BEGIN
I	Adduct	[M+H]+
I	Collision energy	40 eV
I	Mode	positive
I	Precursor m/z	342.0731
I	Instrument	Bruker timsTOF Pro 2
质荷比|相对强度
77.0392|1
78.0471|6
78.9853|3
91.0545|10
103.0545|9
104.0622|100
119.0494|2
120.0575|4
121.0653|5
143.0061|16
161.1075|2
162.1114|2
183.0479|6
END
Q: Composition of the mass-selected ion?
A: C16H18ClFNO2S+
Q: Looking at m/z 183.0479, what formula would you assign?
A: C9H11O2S+
Q: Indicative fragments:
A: 91.0545 = benzyl/tropylium
Q: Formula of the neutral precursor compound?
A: C16H17ClFNO2S
Q: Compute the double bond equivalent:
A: 8
Q: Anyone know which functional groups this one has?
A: secondary amine, benzene ring, aryl fluoride, aryl chloride
Q: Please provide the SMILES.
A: CS(=O)(=O)CC(NCc1cccc(Cl)c1F)c1ccccc1
Q: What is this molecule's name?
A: [(3-chloro-2-fluorophenyl)methyl](2-methanesulfonyl-1-phenylethyl)amine
